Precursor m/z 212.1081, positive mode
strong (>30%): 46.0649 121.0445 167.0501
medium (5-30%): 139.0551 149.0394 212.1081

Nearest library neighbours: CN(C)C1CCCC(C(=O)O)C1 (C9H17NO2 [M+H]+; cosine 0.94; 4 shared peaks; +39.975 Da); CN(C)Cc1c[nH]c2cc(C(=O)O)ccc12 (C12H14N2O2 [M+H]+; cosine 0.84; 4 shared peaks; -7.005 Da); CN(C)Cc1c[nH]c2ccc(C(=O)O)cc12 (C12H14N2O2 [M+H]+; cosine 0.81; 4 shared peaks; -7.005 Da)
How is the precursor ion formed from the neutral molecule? [M+H]+
State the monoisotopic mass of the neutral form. 211.1009
Suggest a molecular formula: C11H14FNO2
State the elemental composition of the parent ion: C11H15FNO2+
Annotate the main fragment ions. 167.0501 C9H8FO2+, 149.0394 C9H6FO+, 139.0551 C8H8FO+, 121.0445 C8H6F+, 46.0649 C2H8N+
What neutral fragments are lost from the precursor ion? C2H7N (dimethylamine or ethylamine) to 167.0501
What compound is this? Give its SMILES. CN(C)C(C)(C(=O)O)c1ccc(F)cc1
Known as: 2-(dimethylamino)-2-(4-fluorophenyl)propanoic acid
MS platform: Orbitrap ID-X
Which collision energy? 20% (normalized)
